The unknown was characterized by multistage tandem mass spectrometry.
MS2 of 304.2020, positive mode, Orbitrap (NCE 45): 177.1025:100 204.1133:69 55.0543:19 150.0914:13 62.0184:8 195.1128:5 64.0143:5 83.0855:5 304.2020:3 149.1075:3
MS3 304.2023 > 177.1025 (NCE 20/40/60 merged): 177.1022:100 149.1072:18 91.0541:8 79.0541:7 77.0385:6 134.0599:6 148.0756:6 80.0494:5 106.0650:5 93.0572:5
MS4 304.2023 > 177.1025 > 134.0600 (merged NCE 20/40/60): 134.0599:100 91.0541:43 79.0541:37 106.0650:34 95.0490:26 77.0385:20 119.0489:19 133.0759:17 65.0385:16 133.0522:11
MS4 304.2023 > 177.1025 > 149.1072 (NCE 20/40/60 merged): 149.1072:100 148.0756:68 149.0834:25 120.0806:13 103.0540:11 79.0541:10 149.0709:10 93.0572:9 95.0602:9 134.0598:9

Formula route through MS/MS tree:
C17H26N3O2+ -(C7H13NO)-> C10H13N2O+ -(C2H5N)-> C8H8NO+
C17H26N3O2+ -(C7H13NO)-> C10H13N2O+ -(CO)-> C9H13N2+
Ion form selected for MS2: [M+H-H2O]+. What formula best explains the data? C17H27N3O3. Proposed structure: CCC(C)C(CO)NC(=O)Cn1nc2c(cc1=O)CCCCC2.
